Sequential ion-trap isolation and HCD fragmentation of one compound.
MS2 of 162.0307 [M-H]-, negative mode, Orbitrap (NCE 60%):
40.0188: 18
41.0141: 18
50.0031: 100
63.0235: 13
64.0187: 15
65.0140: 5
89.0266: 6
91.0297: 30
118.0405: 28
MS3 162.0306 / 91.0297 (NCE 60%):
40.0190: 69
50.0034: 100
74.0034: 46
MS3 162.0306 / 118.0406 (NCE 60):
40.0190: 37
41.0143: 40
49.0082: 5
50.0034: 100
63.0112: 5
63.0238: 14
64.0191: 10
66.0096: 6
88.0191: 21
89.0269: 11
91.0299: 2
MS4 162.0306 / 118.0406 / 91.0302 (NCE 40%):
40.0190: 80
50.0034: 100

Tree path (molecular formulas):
C7H4N3O2-, minus CO2 gives C6H4N3-, minus CHN gives C5H3N2-
formula: C7H5N3O2
smiles: O=C(O)c1ccc2nncn2c1
